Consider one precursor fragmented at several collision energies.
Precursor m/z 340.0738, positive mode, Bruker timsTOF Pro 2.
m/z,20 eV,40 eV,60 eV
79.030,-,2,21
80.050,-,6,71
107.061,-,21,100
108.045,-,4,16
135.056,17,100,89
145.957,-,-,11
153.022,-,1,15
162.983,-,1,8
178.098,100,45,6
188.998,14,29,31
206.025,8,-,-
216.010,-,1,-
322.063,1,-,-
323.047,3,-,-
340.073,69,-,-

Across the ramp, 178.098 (C9H12N3O+) is the base peak at the low end and 107.061 (C6H7N2+) at the high end.
Adduct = [M+H]+
Formula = C14H15Cl2N5O
Smiles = C(=O)(NCCNc1ncc(Cl)cc1Cl)c1cncnc1CC
